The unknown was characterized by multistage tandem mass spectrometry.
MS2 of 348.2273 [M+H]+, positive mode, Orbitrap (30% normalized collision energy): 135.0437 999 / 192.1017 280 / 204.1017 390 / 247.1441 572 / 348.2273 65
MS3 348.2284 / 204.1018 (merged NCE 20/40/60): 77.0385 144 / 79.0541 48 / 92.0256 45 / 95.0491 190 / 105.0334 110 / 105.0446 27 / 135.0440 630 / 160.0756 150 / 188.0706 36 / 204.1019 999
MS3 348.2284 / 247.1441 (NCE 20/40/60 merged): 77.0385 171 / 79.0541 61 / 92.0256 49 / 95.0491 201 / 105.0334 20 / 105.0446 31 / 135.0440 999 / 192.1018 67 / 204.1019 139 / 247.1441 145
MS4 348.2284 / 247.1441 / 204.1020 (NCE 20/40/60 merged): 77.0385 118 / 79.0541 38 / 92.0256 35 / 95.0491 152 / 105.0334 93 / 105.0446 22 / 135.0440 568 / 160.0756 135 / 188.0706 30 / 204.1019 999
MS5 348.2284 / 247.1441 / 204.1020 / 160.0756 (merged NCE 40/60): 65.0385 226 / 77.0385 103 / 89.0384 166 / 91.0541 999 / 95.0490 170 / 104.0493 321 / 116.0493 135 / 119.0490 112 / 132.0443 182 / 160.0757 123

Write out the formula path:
C19H30N3O3+, minus C7H16N2O gives C12H14NO2+
C19H30N3O3+, minus C5H11NO gives C14H19N2O2+, minus C2H5N gives C12H14NO2+, minus C2H4O gives C10H10NO+
1. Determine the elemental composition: C19H29N3O3
2. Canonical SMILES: CCN(CC)C(=O)CN1CCCN(C(=O)c2ccccc2OC)CC1
